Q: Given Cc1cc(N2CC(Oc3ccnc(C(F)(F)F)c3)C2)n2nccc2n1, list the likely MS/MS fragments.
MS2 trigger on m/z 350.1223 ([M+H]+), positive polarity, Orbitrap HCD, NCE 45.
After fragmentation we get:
Major (above 30% of base peak): [161.0820 [C8H9N4+], 187.0978 [C10H11N4+], 350.1218 [C16H15F3N5O+]]
Moderate (5-30%): [119.0601 [C7H7N2+], 132.0554 [C7H6N3+], 134.0710 [C7H8N3+], 149.0820 [C7H9N4+], 160.0868 [C9H10N3+], 182.0410 [C9H6F2NO+], 202.0471 [C9H7F3NO+]]
Minor (below 5%): [121.0759 [C7H9N2+]]
